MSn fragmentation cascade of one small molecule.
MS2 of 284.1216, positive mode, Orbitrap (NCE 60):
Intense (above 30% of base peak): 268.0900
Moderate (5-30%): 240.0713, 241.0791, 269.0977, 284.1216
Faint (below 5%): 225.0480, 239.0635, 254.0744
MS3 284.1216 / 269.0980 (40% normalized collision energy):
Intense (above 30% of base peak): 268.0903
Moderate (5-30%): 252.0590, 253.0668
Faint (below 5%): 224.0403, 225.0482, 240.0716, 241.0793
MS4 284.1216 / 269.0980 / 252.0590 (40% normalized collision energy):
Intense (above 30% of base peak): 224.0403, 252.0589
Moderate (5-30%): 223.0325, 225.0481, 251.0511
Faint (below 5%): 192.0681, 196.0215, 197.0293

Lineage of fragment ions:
C16H18N3S+, minus CH3 gives C15H15N3S+, minus CH5 gives C14H10N3S+
Ionization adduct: [M]+
What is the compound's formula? C16H18N3S+
Structure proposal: CN(C)c1ccc2nc3ccc(=[N+](C)C)cc-3sc2c1
